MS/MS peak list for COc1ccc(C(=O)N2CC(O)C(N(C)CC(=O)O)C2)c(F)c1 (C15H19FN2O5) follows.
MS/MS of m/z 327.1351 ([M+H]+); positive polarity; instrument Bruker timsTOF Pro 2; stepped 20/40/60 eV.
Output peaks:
77.0393 [23]; 95.0298 [62]; 110.0169 [81]; 153.0355 [999];
281.1303 [32]; 327.1357 [119]
